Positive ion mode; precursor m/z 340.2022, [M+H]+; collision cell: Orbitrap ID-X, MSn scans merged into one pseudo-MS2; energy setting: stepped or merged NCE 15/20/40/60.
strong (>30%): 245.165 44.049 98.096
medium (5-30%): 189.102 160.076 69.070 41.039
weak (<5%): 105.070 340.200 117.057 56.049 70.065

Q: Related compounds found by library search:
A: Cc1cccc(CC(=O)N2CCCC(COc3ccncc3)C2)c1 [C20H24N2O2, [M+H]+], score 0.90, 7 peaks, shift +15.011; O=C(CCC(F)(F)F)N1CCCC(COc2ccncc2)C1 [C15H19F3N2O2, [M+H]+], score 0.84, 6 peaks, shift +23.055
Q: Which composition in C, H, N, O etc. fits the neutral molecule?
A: C20H25N3O2
Q: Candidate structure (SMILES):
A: N(C(=O)N1CCCC(COc2ccncc2)C1)c1cc(C)cc(C)c1
